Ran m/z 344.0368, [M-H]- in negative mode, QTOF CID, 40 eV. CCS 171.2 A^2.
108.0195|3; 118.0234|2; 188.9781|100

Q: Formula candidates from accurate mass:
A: C8H15ClF3NO8 (+0.7 ppm), C14H16ClNO5S (+0.9 ppm), C12H13Cl2F4N3 (+5.2 ppm); 111 CHNOPSFCl formulas within 10 ppm
Q: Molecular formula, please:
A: C14H16ClNO5S
Q: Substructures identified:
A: carboxylic acid; amide; sulfone; benzene ring; piperidine; aryl chloride
Q: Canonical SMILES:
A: CS(=O)(=O)c1ccc(Cl)c(C(=O)N2CCCC(C(=O)O)C2)c1
